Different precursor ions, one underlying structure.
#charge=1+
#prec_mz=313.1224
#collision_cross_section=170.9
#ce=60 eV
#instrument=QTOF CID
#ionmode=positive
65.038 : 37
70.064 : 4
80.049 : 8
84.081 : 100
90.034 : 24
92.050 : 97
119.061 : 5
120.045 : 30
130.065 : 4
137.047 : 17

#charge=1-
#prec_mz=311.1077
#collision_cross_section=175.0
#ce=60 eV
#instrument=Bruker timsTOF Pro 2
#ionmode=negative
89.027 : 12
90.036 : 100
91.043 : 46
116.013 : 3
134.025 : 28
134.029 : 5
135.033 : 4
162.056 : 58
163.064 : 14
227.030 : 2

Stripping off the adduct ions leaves 312.1151 from 313.1224 as [M+H]+; 312.1150 from 311.1077 as [M-H]-.
Which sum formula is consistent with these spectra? C14H20N2O4S. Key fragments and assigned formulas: from the [M+H]+ precursor, 120.045 C7H6NO+, 92.050 C6H6N+, 90.034 C6H4N+, 84.081 C5H10N+, 65.038 C5H5+. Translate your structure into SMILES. C(=O)(OCC)c1cccc(NS(=O)(=O)N2CCCCC2)c1. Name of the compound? ethyl 3-[(piperidine-1-sulfonyl)amino]benzoate.
